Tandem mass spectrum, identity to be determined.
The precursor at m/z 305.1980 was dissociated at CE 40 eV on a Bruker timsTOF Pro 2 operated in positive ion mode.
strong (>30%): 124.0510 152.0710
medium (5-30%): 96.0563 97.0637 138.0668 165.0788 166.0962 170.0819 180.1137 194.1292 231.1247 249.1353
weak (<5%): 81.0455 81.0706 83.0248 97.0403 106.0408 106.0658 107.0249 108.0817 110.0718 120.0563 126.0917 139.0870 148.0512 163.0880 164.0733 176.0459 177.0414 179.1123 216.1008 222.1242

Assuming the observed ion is [M+H]+, M is 305.1980 - 1.0073 = 304.1907 Da.
Got 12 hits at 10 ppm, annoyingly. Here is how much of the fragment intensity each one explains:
C9H24N10S +0.4 ppm, 77%
C16H24N4O2 +2.6 ppm, 97%
C11H25ClN8 +5.4 ppm, 51%
C9H21FN10O +7.7 ppm, 92%
Formula C16H24N4O2 matches the most product ion signal (+2.6 ppm, 7 rings plus double bonds).
Here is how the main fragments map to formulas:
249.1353 C12H17N4O2+, loss of butene (C4H8)
231.1247 C12H15N4O+, loss of C4H10O
180.1137 C9H14N3O+, loss of C7H11NO
165.0788 C7H9N4O+, loss of C9H16O
152.0710 C8H10NO2+, loss of C8H15N3
126.0917 C7H12NO+, loss of C9H13N3O
124.0510 C5H6N3O+, loss of C11H19NO
96.0563 C4H6N3+, loss of C12H19NO2
81.0455 C4H5N2+, loss of C12H20N2O2
This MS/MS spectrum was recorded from CCC(C)n1ncc(NC(=O)c2cc(C(C)(C)C)on2)c1C, which has the formula C16H24N4O2.
